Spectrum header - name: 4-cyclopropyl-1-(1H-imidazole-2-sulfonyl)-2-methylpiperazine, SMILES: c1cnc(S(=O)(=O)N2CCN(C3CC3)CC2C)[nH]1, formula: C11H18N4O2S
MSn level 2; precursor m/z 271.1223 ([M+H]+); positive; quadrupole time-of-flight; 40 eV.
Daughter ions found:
82.066/12  84.081/73  97.076/13  98.097/12  111.092/100  125.108/40
139.124/19  141.140/11
Ion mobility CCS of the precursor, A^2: 153.9
